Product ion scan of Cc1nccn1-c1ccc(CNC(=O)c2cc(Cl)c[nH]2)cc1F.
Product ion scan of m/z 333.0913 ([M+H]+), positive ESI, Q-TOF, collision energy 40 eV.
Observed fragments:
S (30-100%) | 206.109 [C11H13FN3+]
M (5-30%) | 148.056 190.090 [C11H11FN2+] 232.089
Collision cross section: 185.4
